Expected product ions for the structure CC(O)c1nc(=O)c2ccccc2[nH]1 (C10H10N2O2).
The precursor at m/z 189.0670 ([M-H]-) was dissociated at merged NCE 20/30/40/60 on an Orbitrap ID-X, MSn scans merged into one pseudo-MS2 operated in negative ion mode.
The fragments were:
145.041:100(C8H5N2O-) 189.067:30(C10H9N2O2-) 41.998:23(CNO-) 117.046:3(C7H5N2-)
